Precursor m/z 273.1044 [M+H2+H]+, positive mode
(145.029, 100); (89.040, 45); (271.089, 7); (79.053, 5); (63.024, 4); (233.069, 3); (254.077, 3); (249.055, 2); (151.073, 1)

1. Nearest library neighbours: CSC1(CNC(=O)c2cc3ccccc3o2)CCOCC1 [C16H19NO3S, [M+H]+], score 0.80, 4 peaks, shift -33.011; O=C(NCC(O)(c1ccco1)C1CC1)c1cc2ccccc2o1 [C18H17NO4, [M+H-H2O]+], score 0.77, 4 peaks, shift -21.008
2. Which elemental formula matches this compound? C15H11FN2O2
3. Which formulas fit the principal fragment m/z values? 145.029 C9H5O2+
4. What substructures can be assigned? amide; benzene ring; pyridine; furan; aryl fluoride
5. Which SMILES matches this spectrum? O=C(NCc1ncccc1F)c1coc2ccccc12
6. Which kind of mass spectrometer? Bruker timsTOF Pro 2
7. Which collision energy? 20/40/60 eV combined
